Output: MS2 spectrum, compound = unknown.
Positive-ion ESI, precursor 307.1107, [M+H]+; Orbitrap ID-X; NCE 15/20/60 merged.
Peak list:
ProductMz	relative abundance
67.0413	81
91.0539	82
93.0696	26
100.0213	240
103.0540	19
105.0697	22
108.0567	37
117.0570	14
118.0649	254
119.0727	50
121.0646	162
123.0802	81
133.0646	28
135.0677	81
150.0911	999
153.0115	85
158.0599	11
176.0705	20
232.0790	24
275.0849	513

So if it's [M+H]+, the molecule itself is 307.1107 - 1.0073 = 306.1034 Da.
Within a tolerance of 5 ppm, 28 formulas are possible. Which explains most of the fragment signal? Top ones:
C15H18N2O3S -1.3 ppm, 100%
C10H19ClN6OS +1.5 ppm, 82%
C13H12F2N6O -2.1 ppm, 87%
C9H19N6O2PS +2.1 ppm, 82%
Flag: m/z 100.0213 has no C13H12F2N6O-derived formula; C15H18N2O3S gives C4H6NS+.
Chosen: C15H18N2O3S. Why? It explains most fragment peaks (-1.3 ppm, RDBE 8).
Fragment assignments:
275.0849 C14H15N2O2S+, loss of methanol (CH4O)
153.0115 C6H5N2OS+, loss of C9H14O2
150.0911 C9H12NO+, loss of C6H7NO2S
135.0677 C8H9NO+, loss of C7H10NO2S
123.0802 C8H11O+, loss of C7H8N2O2S
121.0646 C8H9O+, loss of C7H10N2O2S
118.0649 C8H8N+, loss of C7H11NO3S
100.0213 C4H6NS+, loss of C11H13NO3
91.0539 C7H7+, loss of C8H12N2O3S; benzyl/tropylium
Putative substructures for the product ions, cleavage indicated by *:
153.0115 *CNC(=O)Nc1cccs1
100.0213 *Nc1cccs1
Annotation: COc1cccc(C(CNC(=O)Nc2cccs2)OC)c1, C15H18N2O3S
Closely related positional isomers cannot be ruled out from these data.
